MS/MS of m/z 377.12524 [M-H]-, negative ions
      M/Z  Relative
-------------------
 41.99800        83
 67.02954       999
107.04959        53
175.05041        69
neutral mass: 378.1328
formula: C20H18N4O4
diagnostic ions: 41.99800 = cyanate
smiles: O=C(N=C(NC(=O)OCc1ccccc1)n1cccn1)OCc1ccccc1
instrument: Orbitrap ID-X
collision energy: NCE 60
